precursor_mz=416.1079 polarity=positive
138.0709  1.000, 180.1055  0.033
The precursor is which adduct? [M+H]+. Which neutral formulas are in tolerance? C20H18FN3O4S (+1.0 ppm), C15H19ClFN7O2S (+3.1 ppm), C12H23Cl2F4N5S (+4.5 ppm); 101 CHNOPSFCl formulas within 5 ppm. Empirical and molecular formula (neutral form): C20H18FN3O4S. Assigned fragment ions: 138.0709 C8H9FN+. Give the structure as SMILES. o1ncc2c1-c1cc(S(=O)(=O)N3CCN(c4ccc(F)cc4)CC3)ccc1OC2. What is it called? 1-{4H-CHROMENO[3,4-D][1,2]OXAZOLE-8-SULFONYL}-4-(4-FLUOROPHENYL)PIPERAZINE. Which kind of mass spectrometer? Orbitrap ID-X. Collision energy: 60% (normalized).
